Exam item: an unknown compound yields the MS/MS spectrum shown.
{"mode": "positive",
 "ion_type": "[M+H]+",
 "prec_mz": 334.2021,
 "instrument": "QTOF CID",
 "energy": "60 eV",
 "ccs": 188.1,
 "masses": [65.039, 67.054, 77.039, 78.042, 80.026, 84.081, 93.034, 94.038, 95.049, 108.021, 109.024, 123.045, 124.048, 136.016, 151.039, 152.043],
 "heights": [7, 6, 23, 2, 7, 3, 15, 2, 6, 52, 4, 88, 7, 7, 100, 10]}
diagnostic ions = 84.081 = tetrahydropyridinium (piperidine type), 77.039 = phenyl
formula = C19H27NO4
smiles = C1CCCC1Oc1ccc(C(=O)N2CCC(OC)CC2)cc1OC
name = 1-[4-(cyclopentyloxy)-3-methoxybenzoyl]-4-methoxypiperidine
